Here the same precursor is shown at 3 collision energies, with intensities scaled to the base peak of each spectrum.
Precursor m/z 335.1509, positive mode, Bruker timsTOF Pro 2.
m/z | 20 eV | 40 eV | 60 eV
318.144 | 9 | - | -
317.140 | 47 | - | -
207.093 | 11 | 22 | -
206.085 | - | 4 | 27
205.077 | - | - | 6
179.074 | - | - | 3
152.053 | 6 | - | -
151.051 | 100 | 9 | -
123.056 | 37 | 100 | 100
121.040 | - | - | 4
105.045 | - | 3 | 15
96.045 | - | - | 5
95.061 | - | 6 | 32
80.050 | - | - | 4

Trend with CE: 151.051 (C7H7N2O2+) dominant early, 123.056 (C6H7N2O+) dominant late.
adduct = [M+H]+
fragments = 317.140 C19H17N4O+; 207.093 C14H11N2+; 206.085 C14H10N2+; 151.051 C7H7N2O2+; 123.056 C6H7N2O+; 105.045 C6H5N2+; 95.061 C5H7N2+
formula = C19H18N4O2
smiles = c1ccccc1Nc1ccccc1NC(=O)Cn1nc(C)ccc1=O
